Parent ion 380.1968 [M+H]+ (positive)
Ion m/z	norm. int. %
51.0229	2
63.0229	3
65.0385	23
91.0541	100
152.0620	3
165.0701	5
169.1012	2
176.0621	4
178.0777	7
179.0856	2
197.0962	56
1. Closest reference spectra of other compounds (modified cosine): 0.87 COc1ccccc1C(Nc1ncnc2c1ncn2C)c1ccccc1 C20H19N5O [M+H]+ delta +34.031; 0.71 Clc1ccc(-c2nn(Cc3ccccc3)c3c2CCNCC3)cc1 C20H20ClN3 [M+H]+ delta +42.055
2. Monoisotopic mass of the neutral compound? 379.1896
3. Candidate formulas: C22H25N3O3 (-0.2 ppm), C14H27ClFN7O2 (-0.9 ppm), C19H26FN3O4 (-3.2 ppm), C15H22FN9O2 (+3.9 ppm), C22H28ClF2N (+4.5 ppm); 28 CHNOPSFCl formulas within 5 ppm
4. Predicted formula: C22H25N3O3
5. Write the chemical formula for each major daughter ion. 197.0962 C14H13O+, 178.0777 C14H10+, 165.0701 C13H9+, 152.0620 C12H8+, 91.0541 C7H7+, 65.0385 C5H5+
6. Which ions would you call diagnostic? 91.0541 = benzyl/tropylium
7. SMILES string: COc1ccccc1C(NC(=O)N1CCN(C2CC2)C(=O)C1)c1ccccc1
8. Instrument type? Orbitrap ID-X, MSn scans merged into one pseudo-MS2
9. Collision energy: NCE 15/20/40/60 merged
